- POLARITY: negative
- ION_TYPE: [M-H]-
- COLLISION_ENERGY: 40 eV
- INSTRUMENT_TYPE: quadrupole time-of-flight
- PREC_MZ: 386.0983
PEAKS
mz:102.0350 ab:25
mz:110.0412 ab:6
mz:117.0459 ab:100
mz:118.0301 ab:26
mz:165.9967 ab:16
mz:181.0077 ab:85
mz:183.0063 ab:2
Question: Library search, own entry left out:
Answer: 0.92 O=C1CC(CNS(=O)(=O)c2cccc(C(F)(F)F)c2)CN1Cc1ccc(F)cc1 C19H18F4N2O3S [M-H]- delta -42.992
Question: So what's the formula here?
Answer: C19H18FN3O3S
Question: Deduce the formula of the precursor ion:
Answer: C19H17FN3O3S-
Question: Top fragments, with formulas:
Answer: 181.0077 C7H5N2O2S-; 118.0301 C7H4NO-; 102.0350 C7H4N-
Question: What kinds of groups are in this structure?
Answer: amide, nitrile, sulfonamide, benzene ring, piperidine, aryl fluoride
Question: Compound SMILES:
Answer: N#Cc1ccc(S(=O)(=O)N2CCC(C(=O)Nc3ccc(F)cc3)CC2)cc1
